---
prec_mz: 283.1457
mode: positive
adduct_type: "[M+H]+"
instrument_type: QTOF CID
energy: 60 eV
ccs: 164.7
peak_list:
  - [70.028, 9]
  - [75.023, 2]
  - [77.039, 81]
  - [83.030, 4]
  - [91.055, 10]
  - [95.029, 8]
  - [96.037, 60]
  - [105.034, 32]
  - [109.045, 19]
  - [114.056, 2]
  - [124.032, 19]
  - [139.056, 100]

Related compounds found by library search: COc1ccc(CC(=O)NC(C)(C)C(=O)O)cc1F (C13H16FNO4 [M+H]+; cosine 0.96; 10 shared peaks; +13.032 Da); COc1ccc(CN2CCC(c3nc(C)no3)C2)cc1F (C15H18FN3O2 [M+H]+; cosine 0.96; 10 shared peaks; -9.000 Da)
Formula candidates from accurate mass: C15H23O3P (-0.2 ppm), C7H19FN8OS (-0.8 ppm), C14H19FN2O3 (+1.6 ppm); 23 CHNOPSFCl formulas within 10 ppm
Identify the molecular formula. C14H19FN2O3
Which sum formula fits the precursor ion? C14H20FN2O3+
Major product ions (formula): 139.056 C8H8FO+; 124.032 C7H5FO+; 109.045 C7H6F+; 105.034 C7H5O+; 96.037 C6H5F+; 91.055 C7H7+; 77.039 C6H5+; 70.028 C3H4NO+
Inferred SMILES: COc1ccc(CN(C)C(=O)N2CCOCC2)cc1F
